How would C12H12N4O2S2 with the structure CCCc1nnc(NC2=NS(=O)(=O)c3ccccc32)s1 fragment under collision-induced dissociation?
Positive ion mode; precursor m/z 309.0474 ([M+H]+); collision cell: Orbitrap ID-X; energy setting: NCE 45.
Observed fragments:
309.0471 999
184.0061 576
127.0322 565
208.0174 509
143.0509 382
130.0398 281
117.0445 245
68.0493 234
85.0758 234
250.0644 212
224.9786 194
87.0261 170
84.9853 156
115.0197 136
101.0292 128
168.0112 124
239.9892 124
59.9901 119
149.0166 119
118.0523 112
